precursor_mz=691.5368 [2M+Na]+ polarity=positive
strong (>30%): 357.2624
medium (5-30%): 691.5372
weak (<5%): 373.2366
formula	C19H34N4O
fragments	357.2624 C19H34N4NaO+
instrument	Bruker timsTOF Pro 2
collision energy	20 eV
ccs	275.1
